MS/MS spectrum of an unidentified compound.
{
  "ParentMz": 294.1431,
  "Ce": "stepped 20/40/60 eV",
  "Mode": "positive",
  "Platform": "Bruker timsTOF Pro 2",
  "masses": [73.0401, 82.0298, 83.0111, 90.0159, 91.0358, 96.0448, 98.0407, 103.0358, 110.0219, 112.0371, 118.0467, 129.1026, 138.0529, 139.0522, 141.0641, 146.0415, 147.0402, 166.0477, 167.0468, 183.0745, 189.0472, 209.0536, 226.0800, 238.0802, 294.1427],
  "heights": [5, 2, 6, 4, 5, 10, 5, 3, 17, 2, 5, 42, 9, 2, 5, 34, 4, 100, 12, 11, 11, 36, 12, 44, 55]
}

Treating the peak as [M+H]+ leaves a neutral of 294.1431 - 1.0073 = 293.1358 Da.
Formula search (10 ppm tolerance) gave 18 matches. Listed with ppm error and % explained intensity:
C12H18F3N3O2 +2.4 ppm, 97%
C10H15N9O2 +3.3 ppm, 92%
C15H17F2N3O +6.3 ppm, 87%
C9H19N5O6 +7.8 ppm, 80%
For C12H18F3N3O2, m/z 189.0472 corresponds to C7H7F2N2O2+; C10H15N9O2 offers no such fragment.
Fragment-based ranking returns C12H18F3N3O2; error = +2.4 ppm, RDBE = 4.
My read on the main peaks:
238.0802 C8H11F3N3O2+, loss of C4H8
226.0800 C7H11F3N3O2+, loss of isoprene (C5H8)
209.0536 C7H8F3N2O2+, loss of C5H11N
189.0472 C7H7F2N2O2+, loss of C5H12FN
183.0745 C6H10F3N2O+, loss of C6H9NO
166.0477 C6H7F3NO+, loss of C6H12N2O
146.0415 C6H6F2NO+, loss of C6H13FN2O
129.1026 C6H13N2O+, loss of C6H6F3NO
110.0219 C3H3F3N+, loss of C9H16N2O2
ID: CC(C)=CCNC(=O)NC1CC(=O)N(CC(F)(F)F)C1  FORMULA: C12H18F3N3O2
